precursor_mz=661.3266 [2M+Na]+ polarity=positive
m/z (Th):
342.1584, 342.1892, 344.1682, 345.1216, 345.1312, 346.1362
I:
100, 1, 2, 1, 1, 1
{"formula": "C17H22FN3O2", "instrument": "Bruker timsTOF Pro 2", "collision_energy": "60 eV", "ccs": "246.9"}
